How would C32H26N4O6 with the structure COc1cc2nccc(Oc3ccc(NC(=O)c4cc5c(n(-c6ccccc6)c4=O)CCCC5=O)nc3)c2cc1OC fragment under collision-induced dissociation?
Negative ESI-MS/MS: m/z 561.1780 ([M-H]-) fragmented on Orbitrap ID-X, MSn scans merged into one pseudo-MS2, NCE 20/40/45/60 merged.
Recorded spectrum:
92.050:46
108.032:45 "C5H4N2O-"
162.056:125 "C9H8NO2-"
210.092:37 "C14H12NO-"
236.071:58 "C15H10NO2-"
238.087:1000 "C15H12NO2-"
296.103:57 "C16H14N3O3-"
561.176:435 "C32H25N4O6-"
